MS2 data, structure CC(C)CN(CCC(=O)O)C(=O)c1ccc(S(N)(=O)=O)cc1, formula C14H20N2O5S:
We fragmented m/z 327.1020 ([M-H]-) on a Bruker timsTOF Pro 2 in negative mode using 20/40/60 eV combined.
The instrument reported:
Strong (> 30 %): 156.0120 [C6H6NO2S-],255.0805 [C11H15N2O3S-],327.1006 [C14H19N2O5S-]
Medium (5–30 %): 79.9808 [H2NO2S-],139.9934 [C6H4O2S-]
CCS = 170.2
